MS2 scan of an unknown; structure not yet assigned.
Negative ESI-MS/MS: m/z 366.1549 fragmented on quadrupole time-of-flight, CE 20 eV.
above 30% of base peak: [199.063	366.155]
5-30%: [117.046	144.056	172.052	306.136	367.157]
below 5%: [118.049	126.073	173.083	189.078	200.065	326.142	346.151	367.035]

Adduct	[M-H]-
Precursor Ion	C17H19F3N5O-
Fragments	346.151 C17H18F2N5O-, 306.136 C17H16N5O-, 199.063 C10H7N4O-, 144.056 C8H6N3-
Neutral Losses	FH (hydrogen fluoride) to 346.151
Formula	C17H20F3N5O
Groups	urea; benzene ring; pyrrolidine; trifluoromethyl
Smiles	C1(C)(C)C(C(F)(F)F)CCN1C(=O)NCc1ncnn1-c1ccccc1
Name	2,2-dimethyl-N-[(1-phenyl-1H-1,2,4-triazol-5-yl)methyl]-3-(trifluoromethyl)pyrrolidine-1-carboxamide
